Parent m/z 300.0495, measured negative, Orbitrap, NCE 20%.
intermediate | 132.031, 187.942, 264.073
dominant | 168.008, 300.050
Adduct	[M-H]-
Formula	C10H12ClN5O4
Fragments	264.073 C10H10N5O4-; 168.008 C5H3ClN5-; 132.031 C5H2N5-
Np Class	Carbohydrates > Nucleosides > Purine nucleos(t)ides
Groups	alcohol, imidazole, pyrimidine, aryl chloride
Name	2-Chloroadenosine
Smiles	Nc1nc(Cl)nc2c1ncn2C1OC(CO)C(O)C1O
